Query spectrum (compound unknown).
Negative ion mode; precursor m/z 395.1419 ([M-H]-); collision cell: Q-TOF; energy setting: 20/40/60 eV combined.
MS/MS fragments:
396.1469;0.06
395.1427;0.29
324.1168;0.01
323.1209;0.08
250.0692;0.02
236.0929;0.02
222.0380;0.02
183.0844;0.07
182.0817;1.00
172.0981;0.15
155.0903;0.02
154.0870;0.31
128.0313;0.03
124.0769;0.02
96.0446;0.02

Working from [M-H]-: M = 395.1419 + 1.0073 = 396.1492 Da.
Even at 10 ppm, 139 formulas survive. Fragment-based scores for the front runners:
C15H21FN8O2S -0.1 ppm, 97%
C19H22F2N2O5 -1.3 ppm, 97%
C16H25N6O2PS -1.4 ppm, 97%
C18H20N8OS +2.8 ppm, 97%
Fragments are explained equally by C19H22F2N2O5 and C18H20N8OS; identified formula C19H22F2N2O5 (-1.3 ppm, RDBE 9).
The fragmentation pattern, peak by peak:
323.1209 C16H17F2N2O3-, loss of C3H4O2
182.0817 C9H12NO3-, loss of C10H9F2NO2
172.0981 C8H14NO3-, loss of C11H7F2NO2
154.0870 C8H12NO2-, loss of C11H9F2NO3
The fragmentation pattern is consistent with O=C(O)CCN(C(=O)C1CC(=O)N(c2cc(F)cc(F)c2)C1)C1CCOCC1, formula C19H22F2N2O5.
